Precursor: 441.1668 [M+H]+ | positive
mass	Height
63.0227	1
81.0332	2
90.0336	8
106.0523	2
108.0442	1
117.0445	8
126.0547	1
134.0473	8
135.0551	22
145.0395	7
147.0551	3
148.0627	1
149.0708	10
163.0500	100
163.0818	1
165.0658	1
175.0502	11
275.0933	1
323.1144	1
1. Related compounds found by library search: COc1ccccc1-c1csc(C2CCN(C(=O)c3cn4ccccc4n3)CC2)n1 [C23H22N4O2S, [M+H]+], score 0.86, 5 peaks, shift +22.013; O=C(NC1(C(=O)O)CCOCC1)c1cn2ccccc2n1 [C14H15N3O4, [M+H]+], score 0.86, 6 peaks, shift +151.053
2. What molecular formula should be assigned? C24H20N6O3
3. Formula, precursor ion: C24H21N6O3+
4. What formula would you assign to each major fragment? 175.0502 C9H7N2O2+; 163.0500 C8H7N2O2+; 149.0708 C8H9N2O+; 135.0551 C7H7N2O+; 134.0473 C7H6N2O+
5. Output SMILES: COc1ccn2c(C(=O)Nc3ccc(NC(=O)c4cc5ccccn5n4)cc3C)cnc2c1
6. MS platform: Orbitrap ID-X
7. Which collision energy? 60% (normalized)
